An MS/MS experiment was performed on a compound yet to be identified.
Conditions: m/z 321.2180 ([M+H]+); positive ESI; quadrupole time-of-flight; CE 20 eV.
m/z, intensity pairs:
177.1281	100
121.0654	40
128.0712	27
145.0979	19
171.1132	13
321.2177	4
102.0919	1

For [M+H]+ the neutral molecule weighs 321.2180 - 1.0073 = 320.2107.
Mass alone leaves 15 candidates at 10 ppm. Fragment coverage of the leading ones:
C15H29FN2O4 -1.3 ppm, 30%
C18H28N2O3 +2.3 ppm, 100%
C12H29N6O2P +5.5 ppm, 30%
C11H25FN8O2 +7.1 ppm, 80%
C15H32N2O3S -8.2 ppm, 30%
We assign C18H28N2O3, which fits the MS/MS peaks best (+2.3 ppm; RDBE = 6).
Interpretation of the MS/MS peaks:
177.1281 C12H17O+, loss of C6H12N2O2
171.1132 C8H15N2O2+, loss of C10H14O
145.0979 C6H13N2O2+, loss of C12H16O
128.0712 C6H10NO2+, loss of C12H19NO
121.0654 C8H9O+, loss of C10H20N2O2
Matched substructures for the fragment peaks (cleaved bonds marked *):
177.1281 *C(C)c1ccc(OCC(C)C)cc1
171.1132 *C(C)NC(=O)N1CCC(CO)C1
145.0979 *NC(=O)N1CCC(CO)C1
128.0712 *C(=O)N1CCC(CO)C1
Everything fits CC(C)COc1ccc(C(C)NC(=O)N2CCC(CO)C2)cc1, a C18H28N2O3 molecule.
